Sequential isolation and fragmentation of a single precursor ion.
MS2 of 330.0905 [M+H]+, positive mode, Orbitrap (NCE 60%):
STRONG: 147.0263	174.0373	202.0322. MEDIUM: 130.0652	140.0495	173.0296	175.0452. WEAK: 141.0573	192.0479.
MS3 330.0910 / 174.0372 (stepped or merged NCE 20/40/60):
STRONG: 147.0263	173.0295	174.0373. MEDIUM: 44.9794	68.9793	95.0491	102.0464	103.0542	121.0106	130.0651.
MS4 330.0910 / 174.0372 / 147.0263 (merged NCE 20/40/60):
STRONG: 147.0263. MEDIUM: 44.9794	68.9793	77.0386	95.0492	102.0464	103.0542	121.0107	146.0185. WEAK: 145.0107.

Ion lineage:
C16H16N3O3S+, minus C6H8N2O3 gives C10H8NS+, minus CHN gives C9H7S+
1. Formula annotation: C16H15N3O3S
2. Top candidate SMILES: Cc1nc(-c2cccs2)ccc1C(=O)NC1CCC(=O)NC1=O
